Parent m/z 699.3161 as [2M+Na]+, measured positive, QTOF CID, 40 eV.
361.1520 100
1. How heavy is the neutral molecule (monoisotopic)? 338.1630
2. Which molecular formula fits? C20H22N2O3
